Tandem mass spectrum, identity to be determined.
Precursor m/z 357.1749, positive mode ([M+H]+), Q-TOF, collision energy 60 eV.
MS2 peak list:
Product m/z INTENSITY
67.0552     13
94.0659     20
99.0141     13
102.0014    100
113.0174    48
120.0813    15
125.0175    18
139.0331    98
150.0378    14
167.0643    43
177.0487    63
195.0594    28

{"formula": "C19H24N4OS", "smiles": "C1CC(C(=O)N2CCN(c3ccccc3)CC2)CCN1c1nccs1"}
